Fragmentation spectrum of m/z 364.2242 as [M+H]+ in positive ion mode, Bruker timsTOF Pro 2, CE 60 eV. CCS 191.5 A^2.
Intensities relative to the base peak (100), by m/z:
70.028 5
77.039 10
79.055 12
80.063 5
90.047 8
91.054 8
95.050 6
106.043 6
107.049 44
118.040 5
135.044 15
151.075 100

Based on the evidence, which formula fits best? C19H29N3O4
Double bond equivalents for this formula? 7
Output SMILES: CNC(=O)C1CCCC1NC(C)C(=O)NCc1ccc(OC)c(OC)c1
